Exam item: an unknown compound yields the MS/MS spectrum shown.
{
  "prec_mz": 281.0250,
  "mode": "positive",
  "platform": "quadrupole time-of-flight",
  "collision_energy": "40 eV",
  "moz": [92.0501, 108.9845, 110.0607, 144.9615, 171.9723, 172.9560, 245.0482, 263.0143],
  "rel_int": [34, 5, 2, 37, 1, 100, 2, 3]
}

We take [M+H]+, so the intact neutral weighs 281.0250 - 1.0073 = 280.0177 Da.
Exam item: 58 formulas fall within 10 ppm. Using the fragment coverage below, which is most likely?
C8H7ClF2N4O3 +0.9 ppm, 100%
C9H11ClFN2O3P -0.9 ppm, 100%
C7H7F2N4O4P +1.5 ppm, 99%
C13H10Cl2N2O +2.5 ppm, 100%
C12H10ClN2O2P +3.1 ppm, 100%
Parsimony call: C13H10Cl2N2O (+2.5 ppm, RDBE 9) beats C8H7ClF2N4O3, which covers the fragments equally but needs more heteroatom kinds.
Fragment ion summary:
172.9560 C7H3Cl2O+, loss of C6H8N2
144.9615 C6H3Cl2+, loss of C7H8N2O
108.9845 C6H2Cl+, loss of C7H9ClN2O
92.0501 C6H6N+, loss of C7H5Cl2NO
Identified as Cc1ccnc(NC(=O)c2cc(Cl)ccc2Cl)c1 (molecular formula C13H10Cl2N2O).
